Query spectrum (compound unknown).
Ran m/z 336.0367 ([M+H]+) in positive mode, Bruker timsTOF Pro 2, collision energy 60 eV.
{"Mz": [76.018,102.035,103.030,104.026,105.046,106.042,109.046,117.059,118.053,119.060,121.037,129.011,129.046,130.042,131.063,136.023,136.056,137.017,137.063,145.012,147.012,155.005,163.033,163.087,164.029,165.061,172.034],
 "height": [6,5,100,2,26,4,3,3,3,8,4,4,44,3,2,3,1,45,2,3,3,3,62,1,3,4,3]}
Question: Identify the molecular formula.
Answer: C15H11ClFN3OS
Question: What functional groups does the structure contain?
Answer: amide; nitrile; thioether; benzene ring; pyridine; aryl fluoride; aryl chloride
Question: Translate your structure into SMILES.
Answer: N(C(=O)C(C)Sc1cc(C#N)ccn1)c1cc(Cl)ccc1F
